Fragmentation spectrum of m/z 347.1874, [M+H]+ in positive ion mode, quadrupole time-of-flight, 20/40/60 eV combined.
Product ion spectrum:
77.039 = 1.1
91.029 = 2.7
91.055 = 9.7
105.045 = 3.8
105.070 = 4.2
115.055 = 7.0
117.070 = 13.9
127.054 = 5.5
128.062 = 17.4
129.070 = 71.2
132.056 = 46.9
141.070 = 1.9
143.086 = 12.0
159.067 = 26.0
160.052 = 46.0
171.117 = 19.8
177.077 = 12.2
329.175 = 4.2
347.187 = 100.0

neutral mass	346.1794
candidate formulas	C15H27ClF4N2 (+0.7 ppm), C21H22N4O (+2.2 ppm), C13H29F2N2O4P (-9.2 ppm); 45 CHNOPSFCl formulas within 10 ppm
formula	C21H22N4O
diagnostic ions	91.055 = benzyl/tropylium
smiles	Cn1cnc2c(C(=O)NC3C4CCC3Cc3ccccc3C4)ccnc21
